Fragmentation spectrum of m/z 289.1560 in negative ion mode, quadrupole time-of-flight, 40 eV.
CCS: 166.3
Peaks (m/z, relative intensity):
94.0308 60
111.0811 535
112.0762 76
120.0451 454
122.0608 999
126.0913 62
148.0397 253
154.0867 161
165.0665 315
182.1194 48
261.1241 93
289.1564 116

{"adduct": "[M-H]-", "neutral_mass": "290.1630", "precursor_ion": "C16H21N2O3-", "fragments": "165.0665 C8H9N2O2-; 148.0397 C8H6NO2-; 122.0608 C7H8NO-; 120.0451 C7H6NO-; 111.0811 C7H11O-", "formula": "C16H22N2O3", "rdbe": "7", "groups": "amide; alcohol; pyridine; pyrrolidine", "smiles": "O=C(CCc1ccc(=O)[nH]c1)N1CCC(O)C12CCCC2"}
